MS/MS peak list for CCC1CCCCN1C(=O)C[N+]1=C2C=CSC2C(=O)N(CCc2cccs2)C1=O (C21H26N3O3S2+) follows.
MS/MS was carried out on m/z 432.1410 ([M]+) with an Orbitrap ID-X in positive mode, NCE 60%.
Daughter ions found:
**over 30%** 111.0265, 138.0011, 156.0117
**5 to 30%** 110.0061, 114.1280, 181.0072, 206.0373
**up to 5%** 55.0544, 67.0543, 69.0336, 72.0808, 95.0493, 139.0143, 209.0021
